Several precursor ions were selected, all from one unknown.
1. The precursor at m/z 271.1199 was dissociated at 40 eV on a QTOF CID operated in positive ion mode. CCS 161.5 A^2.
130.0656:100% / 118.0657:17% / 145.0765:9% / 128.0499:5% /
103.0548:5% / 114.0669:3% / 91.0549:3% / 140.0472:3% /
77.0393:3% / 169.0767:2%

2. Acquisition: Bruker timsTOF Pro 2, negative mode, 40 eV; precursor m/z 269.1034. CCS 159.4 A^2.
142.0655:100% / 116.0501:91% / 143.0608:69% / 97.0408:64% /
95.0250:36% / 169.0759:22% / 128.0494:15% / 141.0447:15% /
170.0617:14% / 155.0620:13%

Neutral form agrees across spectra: 270.1126 from 271.1199 as [M+H]+, 270.1107 from 269.1034 as [M-H]-.
Formula:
C14H14N4O2
Fragment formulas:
from the [M+H]+ precursor, 130.0656 C9H8N+; 128.0499 C9H6N+; 118.0657 C8H8N+; 114.0669 C4H8N3O+
What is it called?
2-{5-[(1H-indol-3-yl)methyl]-1,2,4-oxadiazol-3-yl}-N-methylacetamide
Predicted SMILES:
CNC(=O)Cc1noc(Cc2c[nH]c3ccccc23)n1
